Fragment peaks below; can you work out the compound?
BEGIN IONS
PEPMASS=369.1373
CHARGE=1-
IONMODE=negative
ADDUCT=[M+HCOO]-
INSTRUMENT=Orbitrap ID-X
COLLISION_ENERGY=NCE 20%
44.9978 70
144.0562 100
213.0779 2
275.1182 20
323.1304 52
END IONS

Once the [M+HCOO]- adduct is accounted for, M = 369.1373 - 44.9982 = 324.1391 Da.
Elemental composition C18H17FN4O (+1.4 ppm, RDBE 12), picked from 23 formulas within 5 ppm.
The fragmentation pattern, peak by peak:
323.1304 C18H16FN4O-, loss of formic acid from the adduct (CH2O2)
144.0562 C8H6N3-, loss of C11H12FNO3
Final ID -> Cc1cccc(C(=O)NCCn2cc(-c3ccccc3)nn2)c1F | C18H17FN4O
